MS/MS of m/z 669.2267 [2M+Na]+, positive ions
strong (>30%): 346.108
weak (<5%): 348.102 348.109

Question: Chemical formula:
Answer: C16H21NO4S
Question: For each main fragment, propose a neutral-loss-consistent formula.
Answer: 346.108 C16H21NNaO4S+
Question: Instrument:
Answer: Bruker timsTOF Pro 2
Question: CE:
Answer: 60 eV
Question: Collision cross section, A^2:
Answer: 242.2
